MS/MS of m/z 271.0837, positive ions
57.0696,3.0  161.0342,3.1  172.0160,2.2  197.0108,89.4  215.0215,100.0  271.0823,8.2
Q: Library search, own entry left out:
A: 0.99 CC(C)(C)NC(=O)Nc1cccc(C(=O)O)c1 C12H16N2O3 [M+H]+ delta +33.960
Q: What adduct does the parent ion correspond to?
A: [M+H]+
Q: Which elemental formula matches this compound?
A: C12H15ClN2O3
Q: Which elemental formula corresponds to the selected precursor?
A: C12H16ClN2O3+
Q: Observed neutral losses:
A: C4H8 (butene) to 215.0215
Q: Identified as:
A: 3-[(tert-butylcarbamoyl)amino]-4-chlorobenzoic acid
Q: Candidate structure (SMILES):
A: CC(C)(C)NC(=O)Nc1cc(C(=O)O)ccc1Cl
Q: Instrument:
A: Orbitrap ID-X
Q: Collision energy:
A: NCE 20
